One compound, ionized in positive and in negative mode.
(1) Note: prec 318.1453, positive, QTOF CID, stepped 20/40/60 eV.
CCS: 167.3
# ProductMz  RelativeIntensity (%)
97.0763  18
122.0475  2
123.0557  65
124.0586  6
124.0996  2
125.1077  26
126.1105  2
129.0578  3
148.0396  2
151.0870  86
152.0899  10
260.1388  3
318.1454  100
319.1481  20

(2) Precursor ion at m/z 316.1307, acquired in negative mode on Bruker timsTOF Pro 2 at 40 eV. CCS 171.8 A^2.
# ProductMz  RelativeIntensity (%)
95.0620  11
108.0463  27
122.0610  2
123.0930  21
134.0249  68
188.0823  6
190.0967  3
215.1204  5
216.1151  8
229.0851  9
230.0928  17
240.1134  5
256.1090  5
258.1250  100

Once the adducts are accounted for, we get 317.1380 from 318.1453 as [M+H]+, 317.1380 from 316.1307 as [M-H]-.
formula	C16H19N3O4
fragments	from the [M+H]+ precursor, 260.1388 C14H18N3O2+; 151.0870 C8H11N2O+; 125.1077 C7H13N2+; 123.0557 C6H7N2O+; 97.0763 C5H9N2+
smiles	CCn1nc(C)c(C(=O)Nc2cccc(OCC(=O)O)c2)c1C
